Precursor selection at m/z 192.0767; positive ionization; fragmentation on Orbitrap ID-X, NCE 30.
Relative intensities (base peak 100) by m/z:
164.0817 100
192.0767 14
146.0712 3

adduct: [M+H]+
formula: C9H9N3O2
precursor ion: C9H10N3O2+
smiles: Cc1nn(C)c2nc(C(=O)O)ccc12
